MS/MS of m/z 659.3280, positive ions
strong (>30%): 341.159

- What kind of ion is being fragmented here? [2M+Na]+
- Formula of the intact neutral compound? C16H22N4O3
- Annotate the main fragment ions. 341.159 C16H22N4NaO3+
- MS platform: Bruker timsTOF Pro 2
- CE: 20 eV
- CCS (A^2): 248.3
